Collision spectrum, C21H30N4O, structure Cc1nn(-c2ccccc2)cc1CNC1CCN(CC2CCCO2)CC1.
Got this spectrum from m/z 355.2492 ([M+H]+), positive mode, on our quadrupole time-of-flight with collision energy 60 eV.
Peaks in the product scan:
171.093(100) "C11H11N2+"
170.084(4) "C11H10N2+"
169.076(4) "C11H9N2+"
156.069(13) "C10H8N2+"
155.061(4) "C10H7N2+"
144.082(8)
143.062(4) "C9H7N2+"
130.066(55)
128.063(6)
128.050(10) "C9H6N+"
119.061(5) "C7H7N2+"
118.066(7)
104.050(6)
103.055(37)
77.039(25) "C6H5+"
70.066(6) "C4H8N+"
CCS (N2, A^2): 188.3
